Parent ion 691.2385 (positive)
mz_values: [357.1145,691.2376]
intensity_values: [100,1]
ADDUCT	[2M+Na]+
FORMULA	C16H16F2N4O2
RDBE	10
INSTRUMENT	Bruker timsTOF Pro 2
COLLISION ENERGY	20 eV
CCS	260.2
